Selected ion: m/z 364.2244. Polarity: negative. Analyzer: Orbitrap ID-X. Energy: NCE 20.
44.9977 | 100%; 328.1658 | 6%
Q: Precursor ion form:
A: [M+HCOO]-
Q: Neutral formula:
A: C18H29N3O2
